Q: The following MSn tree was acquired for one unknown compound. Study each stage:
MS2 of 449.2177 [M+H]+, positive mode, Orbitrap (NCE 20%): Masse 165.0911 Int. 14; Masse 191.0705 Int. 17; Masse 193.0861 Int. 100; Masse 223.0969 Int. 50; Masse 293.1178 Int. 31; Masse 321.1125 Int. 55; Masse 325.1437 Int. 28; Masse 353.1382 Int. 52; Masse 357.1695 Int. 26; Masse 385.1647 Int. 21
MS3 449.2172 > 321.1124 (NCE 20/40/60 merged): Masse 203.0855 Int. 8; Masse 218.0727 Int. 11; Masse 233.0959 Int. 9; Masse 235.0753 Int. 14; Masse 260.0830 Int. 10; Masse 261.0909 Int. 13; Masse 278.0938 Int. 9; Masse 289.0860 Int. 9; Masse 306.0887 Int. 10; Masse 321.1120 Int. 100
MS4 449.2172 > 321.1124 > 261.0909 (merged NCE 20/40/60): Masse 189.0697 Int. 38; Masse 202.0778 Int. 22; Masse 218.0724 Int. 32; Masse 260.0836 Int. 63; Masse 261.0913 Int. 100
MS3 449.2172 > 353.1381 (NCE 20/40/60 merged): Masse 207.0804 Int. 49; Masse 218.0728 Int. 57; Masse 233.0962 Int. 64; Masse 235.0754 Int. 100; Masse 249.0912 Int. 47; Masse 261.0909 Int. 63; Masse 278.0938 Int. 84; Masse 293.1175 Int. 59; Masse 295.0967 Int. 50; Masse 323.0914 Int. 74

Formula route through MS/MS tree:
C24H33O8+ -(C4H16O4)-> C20H17O4+ -(C2H4O2)-> C18H13O2+
C24H33O8+ -(C3H12O3)-> C21H21O5+
What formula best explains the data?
C24H32O8
Which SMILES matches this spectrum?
C(=CC)C1=CC2(OC)C(=O)C(OC)(OC)C1C1C(OC)(OC)C(=O)C(OC)=CC12CC=C
What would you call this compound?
Isoasatone A
State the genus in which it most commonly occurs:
Asarum
